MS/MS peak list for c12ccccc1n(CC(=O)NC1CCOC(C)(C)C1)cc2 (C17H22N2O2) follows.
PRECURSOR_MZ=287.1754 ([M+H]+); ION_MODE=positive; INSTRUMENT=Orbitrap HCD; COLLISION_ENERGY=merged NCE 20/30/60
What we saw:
41.0385:5[C3H5+] 55.0540:17[C4H7+] 67.0539:19[C5H7+] 69.0696:36[C5H9+] 83.0853:3[C6H11+] 93.0696:4[C7H9+] 95.0853:100[C7H11+] 113.0960:20[C7H13O+] 130.0649:91[C9H8N+] 145.0647:4 156.0806:9 167.0727:2 168.0807:6 175.0866:42[C10H11N2O+] 201.1022:27[C12H13N2O+] 213.1023:12[C13H13N2O+] 231.1127:20[C13H15N2O2+] 287.1751:10[C17H23N2O2+]
